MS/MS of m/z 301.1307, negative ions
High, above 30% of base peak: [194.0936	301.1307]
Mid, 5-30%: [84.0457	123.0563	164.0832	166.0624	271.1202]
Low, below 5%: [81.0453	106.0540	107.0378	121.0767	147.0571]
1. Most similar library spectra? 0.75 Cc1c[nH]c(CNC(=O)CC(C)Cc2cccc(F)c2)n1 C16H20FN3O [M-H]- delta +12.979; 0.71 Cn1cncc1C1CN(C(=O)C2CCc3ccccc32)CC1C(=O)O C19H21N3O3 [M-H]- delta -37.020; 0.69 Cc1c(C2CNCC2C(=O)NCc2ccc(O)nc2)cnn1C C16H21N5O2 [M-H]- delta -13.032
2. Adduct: [M-H]-
3. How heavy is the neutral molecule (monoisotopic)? 302.1379
4. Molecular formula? C15H18N4O3
5. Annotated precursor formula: C15H17N4O3-
6. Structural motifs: amide; pyridine; imidazole
7. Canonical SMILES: Cn1ccnc1C1OCCC1C(=O)NCc1ncccc1O
8. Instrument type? Bruker timsTOF Pro 2
9. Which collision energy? stepped 20/40/60 eV
10. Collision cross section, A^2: 170.3
